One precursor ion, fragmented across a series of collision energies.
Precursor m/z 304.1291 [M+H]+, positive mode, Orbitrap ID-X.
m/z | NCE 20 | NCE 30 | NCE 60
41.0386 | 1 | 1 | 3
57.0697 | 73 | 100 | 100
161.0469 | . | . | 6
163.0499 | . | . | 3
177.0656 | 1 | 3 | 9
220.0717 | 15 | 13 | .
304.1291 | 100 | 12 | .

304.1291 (C15H18N3O4+) dominates at low energy and 57.0697 (C4H9+) at high energy.
Question: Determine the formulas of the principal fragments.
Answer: 220.0717 C10H10N3O3+, 57.0697 C4H9+
Question: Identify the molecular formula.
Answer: C15H17N3O4
Question: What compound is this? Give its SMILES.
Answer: CC(C)(C)C(=O)Nc1nnc(-c2ccc3c(c2)OCCO3)o1
